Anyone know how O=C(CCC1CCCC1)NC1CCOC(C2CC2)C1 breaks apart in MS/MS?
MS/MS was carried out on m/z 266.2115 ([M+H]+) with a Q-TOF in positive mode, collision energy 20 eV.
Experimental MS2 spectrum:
strong (>30%): 74.0601 [C3H8NO+] 79.0543 [C6H7+] 107.0858 [C8H11+] 125.0965 [C8H13O+] 142.1232 [C8H16NO+] 266.2121 [C16H28NO2+]
medium (5-30%): 81.0700 [C6H9+] 198.1496 [C11H20NO2+]
